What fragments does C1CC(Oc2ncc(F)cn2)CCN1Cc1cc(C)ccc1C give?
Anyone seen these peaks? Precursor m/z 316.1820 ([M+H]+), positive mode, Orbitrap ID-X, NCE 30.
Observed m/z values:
tall [above 30% of base peak]: 119.085 [C9H11+]. medium [5-30%]: 84.080 [C5H10N+]	202.159 [C14H20N+]	233.109	316.180. short [below 5%]: 82.065 [C5H8N+].
